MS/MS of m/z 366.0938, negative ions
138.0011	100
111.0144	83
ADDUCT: [M+Cl]-
NEUTRAL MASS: 331.1242
FORMULA: C18H21NO3S
SMILES: CCOC(=O)c1sc(NC(=O)Cc2ccc(C)c(C)c2)cc1C
INSTRUMENT: Orbitrap ID-X
COLLISION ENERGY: NCE 60
